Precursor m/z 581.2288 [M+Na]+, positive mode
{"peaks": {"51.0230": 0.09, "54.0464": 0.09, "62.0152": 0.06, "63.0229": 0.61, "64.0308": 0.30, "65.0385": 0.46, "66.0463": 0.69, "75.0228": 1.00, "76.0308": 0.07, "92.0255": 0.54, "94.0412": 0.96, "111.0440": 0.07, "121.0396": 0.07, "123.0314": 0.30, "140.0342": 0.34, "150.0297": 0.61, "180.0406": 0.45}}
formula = C30H31FN6O4
precursor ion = C30H31FN6NaO4+
smiles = c1cc(Cn2nc(C(=O)Nc3cc(C)c(OC)c(C)c3)c3c2C(C)(C(N)=O)CN(C(=O)c2ccc[nH]2)C3)ccc1F
instrument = Orbitrap ID-X, MSn scans merged into one pseudo-MS2
collision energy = NCE 20/40/45/60 merged
